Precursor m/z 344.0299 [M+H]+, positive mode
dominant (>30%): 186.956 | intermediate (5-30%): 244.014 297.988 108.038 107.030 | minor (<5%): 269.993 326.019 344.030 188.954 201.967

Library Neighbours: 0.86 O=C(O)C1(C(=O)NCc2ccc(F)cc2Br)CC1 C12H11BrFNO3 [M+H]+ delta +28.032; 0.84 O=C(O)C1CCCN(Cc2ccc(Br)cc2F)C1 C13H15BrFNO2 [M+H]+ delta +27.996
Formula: C14H15BrFNO3
Smiles: CC(C(=O)O)C(=O)N(Cc1cc(Br)ccc1F)C1CC1
Name: 2-{[(5-bromo-2-fluorophenyl)methyl](cyclopropyl)carbamoyl}-2-methylacetic acid
Instrument: Bruker timsTOF Pro 2
Collision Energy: 20/40/60 eV combined
Ccs: 166.3
